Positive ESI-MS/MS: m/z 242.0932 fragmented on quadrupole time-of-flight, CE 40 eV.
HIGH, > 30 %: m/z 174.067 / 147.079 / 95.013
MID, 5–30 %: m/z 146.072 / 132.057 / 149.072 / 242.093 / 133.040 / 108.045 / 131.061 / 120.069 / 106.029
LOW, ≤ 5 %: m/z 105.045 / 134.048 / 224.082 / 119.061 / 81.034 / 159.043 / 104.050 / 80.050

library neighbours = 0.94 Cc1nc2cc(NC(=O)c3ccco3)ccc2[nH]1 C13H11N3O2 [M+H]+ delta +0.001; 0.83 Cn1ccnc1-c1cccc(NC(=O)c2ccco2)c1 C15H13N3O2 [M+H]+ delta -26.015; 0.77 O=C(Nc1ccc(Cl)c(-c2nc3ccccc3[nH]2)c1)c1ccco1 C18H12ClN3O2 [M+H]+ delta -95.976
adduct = [M+H]+
formula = C13H11N3O2
fragments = 174.067 C9H8N3O+; 146.072 C8H8N3+; 95.013 C5H3O2+
groups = amide, benzene ring, furan, imidazole
smiles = Cn1cnc2cc(NC(=O)c3ccco3)ccc21
name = N-(1-methyl-1H-1,3-benzodiazol-5-yl)furan-2-carboxamide
